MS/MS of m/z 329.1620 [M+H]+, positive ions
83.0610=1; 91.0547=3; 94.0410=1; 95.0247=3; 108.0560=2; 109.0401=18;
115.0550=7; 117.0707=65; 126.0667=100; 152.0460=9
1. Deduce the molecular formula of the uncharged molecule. C17H20N4O3
2. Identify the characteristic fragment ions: 91.0547 = benzyl/tropylium
3. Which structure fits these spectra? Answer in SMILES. c1ccc2c(c1)C(N(CCO)C(=O)Nc1ccnc(OC)n1)CC2
4. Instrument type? Bruker timsTOF Pro 2
5. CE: 40 eV
6. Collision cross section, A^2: 177.9
